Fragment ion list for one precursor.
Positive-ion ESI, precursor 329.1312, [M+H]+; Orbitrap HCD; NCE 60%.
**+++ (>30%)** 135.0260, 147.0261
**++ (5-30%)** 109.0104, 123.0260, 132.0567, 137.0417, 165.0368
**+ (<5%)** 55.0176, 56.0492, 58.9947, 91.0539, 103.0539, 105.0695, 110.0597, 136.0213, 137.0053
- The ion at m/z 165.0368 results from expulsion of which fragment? C9H12N2O
- What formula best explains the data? C18H20N2O2S
- Count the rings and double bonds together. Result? 10
- Which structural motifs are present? amide; thioether; benzene ring; pyridine
- Best-matching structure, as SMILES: CCSc1ccccc1C(=O)N1CC(Oc2ccnc(C)c2)C1
